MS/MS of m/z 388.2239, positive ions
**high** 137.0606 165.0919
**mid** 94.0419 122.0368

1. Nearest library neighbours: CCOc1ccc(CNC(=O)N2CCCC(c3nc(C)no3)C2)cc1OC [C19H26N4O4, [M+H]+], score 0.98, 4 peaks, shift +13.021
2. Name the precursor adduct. [M+H]+
3. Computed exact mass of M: 387.2158
4. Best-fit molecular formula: C21H29N3O4
5. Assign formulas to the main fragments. 165.0919 C10H13O2+; 137.0606 C8H9O2+
6. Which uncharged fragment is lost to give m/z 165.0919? C11H17N3O2
7. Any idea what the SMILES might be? CCOc1ccc(CN2CCC(OC)(c3nc(C4CC4)no3)CC2)cc1OC
8. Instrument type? Bruker timsTOF Pro 2
9. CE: 20/40/60 eV combined
10. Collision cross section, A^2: 204.5
